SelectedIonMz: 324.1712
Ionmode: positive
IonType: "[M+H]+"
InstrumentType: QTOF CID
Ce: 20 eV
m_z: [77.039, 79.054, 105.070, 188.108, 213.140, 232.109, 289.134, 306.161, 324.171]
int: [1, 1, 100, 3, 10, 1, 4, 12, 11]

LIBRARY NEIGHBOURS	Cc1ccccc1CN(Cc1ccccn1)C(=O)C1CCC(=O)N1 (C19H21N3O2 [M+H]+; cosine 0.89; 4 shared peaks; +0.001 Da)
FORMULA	C19H21N3O2
PRECURSOR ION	C19H22N3O2+
NAME	(2R)-N-(2-{[(2-methylphenyl)methyl]amino}phenyl)-5-oxopyrrolidine-2-carboxamide
SMILES	Cc1ccccc1CNc1ccccc1NC(=O)C1CCC(=O)N1
